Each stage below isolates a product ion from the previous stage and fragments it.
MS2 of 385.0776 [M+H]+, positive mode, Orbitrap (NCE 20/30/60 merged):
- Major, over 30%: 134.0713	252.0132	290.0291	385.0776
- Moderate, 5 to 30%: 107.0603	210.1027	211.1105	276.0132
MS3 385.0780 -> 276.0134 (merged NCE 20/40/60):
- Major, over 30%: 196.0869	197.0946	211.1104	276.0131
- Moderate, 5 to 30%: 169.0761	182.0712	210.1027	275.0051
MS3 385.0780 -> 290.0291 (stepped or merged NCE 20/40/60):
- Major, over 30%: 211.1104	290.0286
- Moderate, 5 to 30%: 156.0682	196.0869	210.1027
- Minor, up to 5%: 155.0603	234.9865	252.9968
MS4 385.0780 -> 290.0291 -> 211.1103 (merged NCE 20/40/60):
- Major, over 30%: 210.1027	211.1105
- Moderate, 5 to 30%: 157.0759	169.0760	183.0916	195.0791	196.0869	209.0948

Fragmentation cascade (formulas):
C17H18BrN6+ -(C5H7N3)-> C12H11BrN3+
C17H18BrN6+ -(C4H5N3)-> C13H13BrN3+ -(Br)-> C13H13N3+
1. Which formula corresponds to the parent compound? C17H17BrN6
2. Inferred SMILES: Cc1nc2nc(NC3CN(c4cnccn4)C3)ccc2c(C)c1Br
